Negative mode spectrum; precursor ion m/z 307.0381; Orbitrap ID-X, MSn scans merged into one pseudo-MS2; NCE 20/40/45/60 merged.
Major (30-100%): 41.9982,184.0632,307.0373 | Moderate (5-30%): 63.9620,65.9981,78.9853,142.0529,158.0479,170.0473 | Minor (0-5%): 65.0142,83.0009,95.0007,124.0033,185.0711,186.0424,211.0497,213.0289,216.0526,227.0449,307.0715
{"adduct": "[M-H]-", "formula": "C13H12N2O5S", "diagnostic_ions": "41.9982 = cyanate", "smiles": "COC(=O)c1c(S(C)(=O)=O)[nH]c(-c2ccccc2)nc1=O"}
